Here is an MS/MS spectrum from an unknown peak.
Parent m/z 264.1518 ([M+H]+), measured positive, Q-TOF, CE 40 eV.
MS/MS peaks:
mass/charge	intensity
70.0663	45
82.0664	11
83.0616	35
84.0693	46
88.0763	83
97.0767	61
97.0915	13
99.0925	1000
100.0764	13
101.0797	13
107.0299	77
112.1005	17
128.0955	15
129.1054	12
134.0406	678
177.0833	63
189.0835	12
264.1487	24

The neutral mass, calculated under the [M+H]+ assumption, is 264.1518 - 1.0073 = 263.1445 Da.
We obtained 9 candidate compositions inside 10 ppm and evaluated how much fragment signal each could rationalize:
C11H19F2N3O2 0.0 ppm, 60%
C14H21N3S -4.2 ppm, 55%
C14H18FN3O +4.3 ppm, 98%
C11H22FN3OS -8.5 ppm, 60%
C17H17N3 +8.6 ppm, 55%
Most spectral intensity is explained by C14H18FN3O; it sits at +4.3 ppm with RDBE 7.
Observed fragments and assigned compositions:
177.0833 C10H10FN2+, loss of C4H9NO
134.0406 C8H5FN+, loss of C6H14N2O
107.0299 C7H4F+, loss of C7H15N3O
99.0925 C5H11N2+, loss of C9H8FNO
88.0763 C4H10NO+, loss of C10H9FN2
Taken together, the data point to C(c1ccc(F)cc1C#N)N1CCN(CCO)CC1 (C14H18FN3O).
